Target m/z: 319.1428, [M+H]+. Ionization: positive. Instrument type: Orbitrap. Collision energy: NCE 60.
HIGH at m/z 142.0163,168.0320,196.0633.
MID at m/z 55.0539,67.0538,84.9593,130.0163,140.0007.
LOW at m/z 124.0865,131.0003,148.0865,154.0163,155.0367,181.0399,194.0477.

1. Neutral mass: 318.1360
2. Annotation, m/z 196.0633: C9H11ClN3+
3. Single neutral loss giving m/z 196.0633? C6H9N3
4. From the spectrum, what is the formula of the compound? C15H19ClN6
5. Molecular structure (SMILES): Cc1cnc(N(C)C2CCCN(c3ncc(Cl)cn3)C2)nc1
